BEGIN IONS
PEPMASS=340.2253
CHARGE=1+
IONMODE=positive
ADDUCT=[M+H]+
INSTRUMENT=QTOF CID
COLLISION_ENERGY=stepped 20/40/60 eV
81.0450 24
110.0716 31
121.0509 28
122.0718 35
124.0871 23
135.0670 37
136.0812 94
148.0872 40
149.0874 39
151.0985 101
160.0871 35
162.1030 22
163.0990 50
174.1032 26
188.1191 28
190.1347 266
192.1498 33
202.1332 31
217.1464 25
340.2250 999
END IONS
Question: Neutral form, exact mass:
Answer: 339.2171
Question: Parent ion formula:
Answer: C18H26N7+
Question: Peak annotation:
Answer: 190.1347 C11H16N3+; 163.0990 C8H11N4+; 151.0985 C7H11N4+
Question: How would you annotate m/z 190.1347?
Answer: C11H16N3+
Question: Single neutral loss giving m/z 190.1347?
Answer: C7H10N4
Question: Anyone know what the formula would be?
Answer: C18H25N7
Question: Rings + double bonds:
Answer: 10
Question: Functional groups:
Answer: aniline nitrogen, pyrrolidine
Question: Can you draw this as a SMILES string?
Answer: n1c(C2CC2)n[nH]c1C1CN(c2nccnc2NCC)CC1C1CC1
